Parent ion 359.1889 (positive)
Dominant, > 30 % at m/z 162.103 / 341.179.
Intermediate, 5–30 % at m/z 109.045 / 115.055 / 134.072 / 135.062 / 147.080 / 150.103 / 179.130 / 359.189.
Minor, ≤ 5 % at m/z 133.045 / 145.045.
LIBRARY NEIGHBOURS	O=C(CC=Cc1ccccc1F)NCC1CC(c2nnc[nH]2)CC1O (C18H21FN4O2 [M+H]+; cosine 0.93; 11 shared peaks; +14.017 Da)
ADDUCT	[M+H]+
NEUTRAL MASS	358.1805
CANDIDATE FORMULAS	C19H23FN4O2 (+3.1 ppm), C19H32ClO2P (-3.4 ppm), C14H32ClN2O4P (+7.8 ppm), C13H28ClFN4O4 (+9.2 ppm), C12H28FN4O5P (+9.7 ppm); 58 CHNOPSFCl formulas within 10 ppm
FORMULA	C19H23FN4O2
FRAGMENTS	341.179 C19H22FN4O+; 147.080 C10H11O+; 135.062 C9H8F+; 115.055 C9H7+; 109.045 C7H6F+
NEUTRAL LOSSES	H2O (water) to 341.179
SMILES	Cc1nnc(C2CC(O)C(CNC(=O)CC=Cc3ccc(F)cc3)C2)[nH]1
INSTRUMENT	Bruker timsTOF Pro 2
COLLISION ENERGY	20/40/60 eV combined
CCS	193.2
